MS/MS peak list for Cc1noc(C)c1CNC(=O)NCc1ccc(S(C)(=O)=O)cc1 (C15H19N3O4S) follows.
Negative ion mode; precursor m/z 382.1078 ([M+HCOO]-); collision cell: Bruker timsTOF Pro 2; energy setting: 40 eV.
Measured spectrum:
- S, above 30% of base peak: 155.0172; 227.0507
- M, 5-30%: 96.0461; 123.0561; 169.0200; 184.0433; 210.0228
CCS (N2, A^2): 185.3
